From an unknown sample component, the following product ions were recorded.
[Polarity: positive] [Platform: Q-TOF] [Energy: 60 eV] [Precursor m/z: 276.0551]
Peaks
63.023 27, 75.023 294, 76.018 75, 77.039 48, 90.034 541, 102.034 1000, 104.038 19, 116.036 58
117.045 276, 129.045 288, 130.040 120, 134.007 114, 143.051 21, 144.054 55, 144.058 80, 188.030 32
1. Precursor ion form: [M+H]+
2. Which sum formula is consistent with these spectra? C11H9N5O2S
3. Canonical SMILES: COC(=O)CSc1nc2ccccc2c2nnnn12
